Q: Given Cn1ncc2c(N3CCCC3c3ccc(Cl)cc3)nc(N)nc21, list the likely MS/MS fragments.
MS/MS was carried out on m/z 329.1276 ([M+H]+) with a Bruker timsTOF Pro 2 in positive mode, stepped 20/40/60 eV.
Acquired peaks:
S (30-100%): 329.1289 [C16H18ClN6+]. M (5-30%): 177.0898; 165.0476 [C10H10Cl+]; 148.0630; 130.0786 [C10H10+]; 129.0707 [C10H9+]; 128.0631 [C10H8+]; 125.0162 [C7H6Cl+]; 115.0552 [C9H7+]. W (0-5%): 189.0893; 149.0700 [C6H7N5+].
